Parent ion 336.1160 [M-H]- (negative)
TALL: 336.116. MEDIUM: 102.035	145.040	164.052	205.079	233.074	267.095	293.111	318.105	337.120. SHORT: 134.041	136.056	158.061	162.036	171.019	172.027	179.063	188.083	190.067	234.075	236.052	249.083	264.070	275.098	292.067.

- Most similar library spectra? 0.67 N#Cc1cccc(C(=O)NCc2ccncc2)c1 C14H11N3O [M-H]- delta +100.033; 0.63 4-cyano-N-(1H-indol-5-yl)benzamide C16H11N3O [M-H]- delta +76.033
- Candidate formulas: C12H16FN9S (-0.2 ppm), C19H16FN3O2 (+1.8 ppm), C14H22F2NO4P (-6.5 ppm), C14H19N5O3S (+7.2 ppm); 61 CHNOPSFCl formulas within 10 ppm
- Predicted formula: C19H16FN3O2
- Main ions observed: 293.111 C18H14FN2O-, 267.095 C16H12FN2O-, 233.074 C12H10FN2O2-, 205.079 C11H10FN2O-, 102.035 C7H4N-
- Molecular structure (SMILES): Cc1cc(F)ccc1C1C(=O)NCCN1C(=O)c1cccc(C#N)c1
- Compound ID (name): 3-[2-(4-fluoro-2-methylphenyl)-3-oxopiperazine-1-carbonyl]benzonitrile
- Instrument: Bruker timsTOF Pro 2
- Collision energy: stepped 20/40/60 eV
- CCS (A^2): 172.3
